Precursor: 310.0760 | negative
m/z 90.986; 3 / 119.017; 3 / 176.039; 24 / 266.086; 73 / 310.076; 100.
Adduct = [M-H]-
Neutral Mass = 311.0827
Candidate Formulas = C10H13F4N5S (+1.6 ppm), C14H17NO5S (+1.7 ppm), C9H15ClF5N3O (+2.9 ppm), C14H14FNO6 (+8.9 ppm); 54 CHNOPSFCl formulas within 10 ppm
Formula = C14H17NO5S
Neutral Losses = CO2 (carbon dioxide) to 266.086
Smiles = CN(Cc1ccc(C(=O)O)cc1)C(=O)C1CCCS1(=O)=O
Instrument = Bruker timsTOF Pro 2
Collision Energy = 20 eV
Ccs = 181.7
